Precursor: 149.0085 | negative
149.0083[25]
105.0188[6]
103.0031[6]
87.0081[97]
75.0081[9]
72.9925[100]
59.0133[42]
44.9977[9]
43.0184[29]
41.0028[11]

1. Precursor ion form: [M-H]-
2. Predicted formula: C4H6O6
3. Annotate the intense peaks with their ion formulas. 103.0031 C3H3O4-, 87.0081 C3H3O3-, 75.0081 C2H3O3-, 72.9925 C2HO3-, 59.0133 C2H3O2-, 44.9977 CHO2-, 43.0184 C2H3O-, 41.0028 C2HO-
4. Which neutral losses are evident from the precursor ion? CH2O2 (formic acid (or H2O + CO)) to 103.0031
5. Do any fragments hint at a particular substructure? 59.0133 = acetate or sugar cross-ring ion
6. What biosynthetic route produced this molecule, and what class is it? Fatty acids / Fatty Acids and Conjugates / Hydroxy fatty acids
7. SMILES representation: C(O)(C(=O)O)C(O)C(=O)O
8. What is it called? Tartaric acid
9. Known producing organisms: Punica granatum, Vitis vinifera, Tamarindus indica, Phaseolus vulgaris, among others
10. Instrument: Orbitrap ID-X
11. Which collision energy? NCE 30%
